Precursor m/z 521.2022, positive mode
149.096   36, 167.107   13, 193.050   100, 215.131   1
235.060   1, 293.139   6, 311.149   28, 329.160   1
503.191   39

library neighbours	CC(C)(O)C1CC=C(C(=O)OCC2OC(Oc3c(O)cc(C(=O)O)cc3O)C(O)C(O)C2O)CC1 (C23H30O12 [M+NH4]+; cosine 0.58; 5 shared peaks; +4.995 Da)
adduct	[M+H]+
candidate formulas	C26H32O11 (+0.9 ppm), C32H34Cl2O2 (+2.6 ppm), C21H32F4O10 (+3.4 ppm), C29H38Cl2O2S (-3.9 ppm), C22H40Cl2F2N2OS2 (+4.2 ppm); 209 CHNOPSFCl formulas within 5 ppm
formula	C26H32O11
fragments	503.191 C26H31O10+, 193.050 C10H9O4+, 149.096 C10H13O+
np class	Polyketides; Chromanes
smiles	Cc1cc(=O)c2c(O)cc(OC3OC(COC(=O)C4=CCC(C(C)(C)O)CC4)C(O)C(O)C3O)cc2o1
name	cypellocarpin C
main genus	Eucalyptus
instrument	Orbitrap ID-X
collision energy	15% (normalized)
